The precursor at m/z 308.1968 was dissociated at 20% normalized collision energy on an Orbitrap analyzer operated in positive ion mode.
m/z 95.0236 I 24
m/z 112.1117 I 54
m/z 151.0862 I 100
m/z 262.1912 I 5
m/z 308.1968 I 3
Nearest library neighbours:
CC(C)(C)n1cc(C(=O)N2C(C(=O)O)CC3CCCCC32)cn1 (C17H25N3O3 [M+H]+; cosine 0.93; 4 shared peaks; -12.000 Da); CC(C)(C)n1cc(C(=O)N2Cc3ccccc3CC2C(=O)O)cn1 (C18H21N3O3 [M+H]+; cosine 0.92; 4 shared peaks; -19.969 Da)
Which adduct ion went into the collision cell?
[M+H]+
Formulas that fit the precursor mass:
C16H25N3O3 (-0.2 ppm), C14H27F2N3S (+0.5 ppm), C13H26FN3O4 (-3.9 ppm), C9H22FN9O2 (+4.8 ppm); 7 CHNOPSFCl formulas within 5 ppm
Formula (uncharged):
C16H25N3O3
MS2 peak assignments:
262.1912 C15H24N3O+; 151.0862 C8H11N2O+; 112.1117 C7H14N+; 95.0236 C4H3N2O+
Losses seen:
CH2O2 (formic acid (or H2O + CO)) to 262.1912
SMILES:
CC(C)(C)n1cc(C(=O)NC2(C(=O)O)CCCCCC2)cn1
